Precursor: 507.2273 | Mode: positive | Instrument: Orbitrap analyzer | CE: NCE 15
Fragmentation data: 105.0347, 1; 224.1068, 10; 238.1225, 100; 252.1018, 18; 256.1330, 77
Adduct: [M+H]+
Neutral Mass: 506.2206
Formula: C32H30N2O4
Fragments: 256.1330 C16H18NO2+, 252.1018 C16H14NO2+, 238.1225 C16H16NO+, 224.1068 C15H14NO+
Class: Organic acids and derivatives > Carboxylic acids and derivatives
Groups: ester; amide; benzene ring
Name: Asperphenamate
Smiles: O=C(NC(COC(=O)C(Cc1ccccc1)NC(=O)c1ccccc1)Cc1ccccc1)c1ccccc1
Reported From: Penicillium spathulatum, Begonia nantoensis and others
